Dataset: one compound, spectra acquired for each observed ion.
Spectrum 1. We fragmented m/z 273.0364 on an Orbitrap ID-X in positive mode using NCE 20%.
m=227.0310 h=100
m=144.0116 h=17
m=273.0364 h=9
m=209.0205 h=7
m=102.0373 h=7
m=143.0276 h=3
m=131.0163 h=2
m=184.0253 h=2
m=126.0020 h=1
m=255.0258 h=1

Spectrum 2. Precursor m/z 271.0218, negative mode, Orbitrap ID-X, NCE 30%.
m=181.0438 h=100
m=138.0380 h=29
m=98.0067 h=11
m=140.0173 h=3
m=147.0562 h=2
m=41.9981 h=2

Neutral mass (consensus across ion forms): 272.0291 from 273.0364 as [M+H]+, 272.0291 from 271.0218 as [M-H]-
Question: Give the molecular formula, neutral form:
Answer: C10H12N2O3S2
Question: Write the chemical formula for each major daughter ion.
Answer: from the [M+H]+ precursor, 227.0310 C9H11N2OS2+; 209.0205 C9H9N2S2+; 144.0116 C5H6NO2S+; 143.0276 C5H7N2OS+; 102.0373 C4H8NS+
Question: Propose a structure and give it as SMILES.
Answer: Cc1nc(C(=O)NC2(C(=O)O)CCSC2)cs1
